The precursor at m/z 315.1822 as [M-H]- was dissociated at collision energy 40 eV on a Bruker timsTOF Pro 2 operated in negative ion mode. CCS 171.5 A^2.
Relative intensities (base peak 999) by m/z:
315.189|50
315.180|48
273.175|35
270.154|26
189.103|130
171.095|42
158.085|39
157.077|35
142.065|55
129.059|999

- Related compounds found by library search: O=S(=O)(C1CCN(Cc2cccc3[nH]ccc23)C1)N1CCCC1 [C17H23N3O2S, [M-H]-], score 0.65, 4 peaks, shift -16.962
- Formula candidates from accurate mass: C17H32OS2 (+0.1 ppm), C17H24N4O2 (-1.4 ppm), C12H27F3N4S (-4.4 ppm), C15H23F3N4 (+6.3 ppm); 19 CHNOPSFCl formulas within 10 ppm
- Formula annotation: C17H24N4O2
- DBE: 8
- Tentative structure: CN(CC(N)=O)CC1CN(Cc2cccc3[nH]ccc23)CCO1
